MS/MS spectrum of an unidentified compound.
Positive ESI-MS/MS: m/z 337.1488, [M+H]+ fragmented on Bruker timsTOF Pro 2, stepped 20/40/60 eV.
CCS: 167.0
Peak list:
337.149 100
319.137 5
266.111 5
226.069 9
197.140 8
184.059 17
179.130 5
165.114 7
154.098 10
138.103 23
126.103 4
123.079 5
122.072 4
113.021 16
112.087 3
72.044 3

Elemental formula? C13H19F3N4O3
Write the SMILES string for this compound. CC(C)c1n[nH]c(C2CN(C(=O)COCC(F)(F)F)CCO2)n1
